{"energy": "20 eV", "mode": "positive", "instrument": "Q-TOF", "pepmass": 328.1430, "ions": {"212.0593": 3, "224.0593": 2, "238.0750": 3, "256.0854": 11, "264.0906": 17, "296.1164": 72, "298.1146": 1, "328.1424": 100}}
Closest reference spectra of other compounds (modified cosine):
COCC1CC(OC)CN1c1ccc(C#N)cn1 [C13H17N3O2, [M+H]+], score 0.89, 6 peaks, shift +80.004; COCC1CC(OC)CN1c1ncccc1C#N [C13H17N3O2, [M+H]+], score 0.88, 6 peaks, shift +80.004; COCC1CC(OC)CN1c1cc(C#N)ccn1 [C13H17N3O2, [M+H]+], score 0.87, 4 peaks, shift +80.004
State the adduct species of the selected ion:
[M+H]+
Formulas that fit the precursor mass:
C12H23ClFN3O4 (-1.2 ppm), C15H22ClN3O3 (+2.3 ppm), C10H23Cl2N7O (+4.9 ppm), C8H19ClFN9O2 (+7.0 ppm), C12H26ClN3O3S (-8.0 ppm); 43 CHNOPSFCl formulas within 10 ppm
What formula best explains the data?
C15H22ClN3O3
Structure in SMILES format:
COCC1CC(OC)CN1c1ncc(C(=O)N(C)C)cc1Cl
Molecule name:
5-chloro-6-[(2S,4R)-4-methoxy-2-(methoxymethyl)pyrrolidin-1-yl]-N,N-dimethylpyridine-3-carboxamide
